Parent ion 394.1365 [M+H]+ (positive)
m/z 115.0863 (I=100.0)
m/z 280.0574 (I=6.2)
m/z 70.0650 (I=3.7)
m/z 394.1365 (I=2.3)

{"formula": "C17H23N5O2S2", "fragments": "280.0574 C12H14N3OS2+; 115.0863 C5H11N2O+; 70.0650 C4H8N+", "diagnostic_ions": "70.0650 = pyrrolinium (proline/pyrrolidine immonium)", "name": "A66", "smiles": "Cc1nc(NC(=O)N2CCCC2C(N)=O)sc1-c1csc(C(C)(C)C)n1", "instrument": "Orbitrap ID-X", "collision_energy": "NCE 15"}
